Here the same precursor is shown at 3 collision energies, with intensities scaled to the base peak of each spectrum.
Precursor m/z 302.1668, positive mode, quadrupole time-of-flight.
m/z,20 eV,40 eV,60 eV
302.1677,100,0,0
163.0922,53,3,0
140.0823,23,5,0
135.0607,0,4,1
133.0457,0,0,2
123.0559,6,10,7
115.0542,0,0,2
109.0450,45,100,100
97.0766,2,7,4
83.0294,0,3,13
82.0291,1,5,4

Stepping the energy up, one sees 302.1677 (C17H21FN3O+) lose its lead to 109.0450 (C7H6F+).
How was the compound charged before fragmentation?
[M+H]+
What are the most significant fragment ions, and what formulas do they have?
163.0922 C11H12F+; 140.0823 C6H10N3O+; 109.0450 C7H6F+
Which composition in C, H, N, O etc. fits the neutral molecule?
C17H20FN3O
Write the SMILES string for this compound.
Cc1c(C(=O)NC(c2ccc(F)cc2)C2CCC2)cnn1C
